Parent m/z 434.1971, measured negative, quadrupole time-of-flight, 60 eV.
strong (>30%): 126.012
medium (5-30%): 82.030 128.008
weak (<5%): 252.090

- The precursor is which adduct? [M-H]-
- Neutral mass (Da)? 435.2037
- Which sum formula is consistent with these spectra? C21H30ClN5O3
- Structural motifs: amide, tertiary amine, urea, benzene ring, piperidine, piperazine, aryl chloride
- SMILES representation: CN(C)C(=O)N1CCC(C(=O)N2CCN(CC(=O)Nc3ccc(Cl)cc3)CC2)CC1
